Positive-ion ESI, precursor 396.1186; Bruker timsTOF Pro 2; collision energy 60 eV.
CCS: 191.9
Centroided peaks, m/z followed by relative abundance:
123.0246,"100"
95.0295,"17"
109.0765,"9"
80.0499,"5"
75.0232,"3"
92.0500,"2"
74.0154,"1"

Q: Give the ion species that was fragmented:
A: [M+H]+
Q: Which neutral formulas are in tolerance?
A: C12H20F2N7O2PS (+2.1 ppm), C21H18FN3O2S (+2.4 ppm), C18H19ClF5NO (+9.6 ppm); 164 CHNOPSFCl formulas within 10 ppm
Q: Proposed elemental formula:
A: C21H18FN3O2S
Q: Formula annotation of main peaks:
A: 123.0246 C7H4FO+, 109.0765 C6H9N2+, 95.0295 C6H4F+, 80.0499 C5H6N+
Q: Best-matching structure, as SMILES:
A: C1Cc2sc(NC(=O)c3ccccc3F)c(C(=O)NCc3cccnc3)c2C1
